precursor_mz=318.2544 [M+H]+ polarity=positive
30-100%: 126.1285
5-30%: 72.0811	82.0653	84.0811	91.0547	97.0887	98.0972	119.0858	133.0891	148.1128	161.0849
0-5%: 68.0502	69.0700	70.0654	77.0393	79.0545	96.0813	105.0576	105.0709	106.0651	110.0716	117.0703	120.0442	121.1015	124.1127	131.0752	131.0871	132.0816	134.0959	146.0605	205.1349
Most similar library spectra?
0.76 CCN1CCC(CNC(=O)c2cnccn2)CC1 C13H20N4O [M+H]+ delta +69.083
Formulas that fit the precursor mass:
C19H31N3O (+1.3 ppm), C16H32FN3O2 (-2.3 ppm), C17H36NO2P (-3.9 ppm), C12H28FN9 (+6.2 ppm), C16H35N3OS (-9.3 ppm); 6 CHNOPSFCl formulas within 10 ppm
Best-fit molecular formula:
C19H31N3O
Any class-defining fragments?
84.0811 = tetrahydropyridinium (piperidine type)
Elucidated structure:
c1(C(=O)N(CC)CC)ccc(NCC2CCN(CC)CC2)cc1
MS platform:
Bruker timsTOF Pro 2
Collision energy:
60 eV
Collision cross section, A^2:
183.8
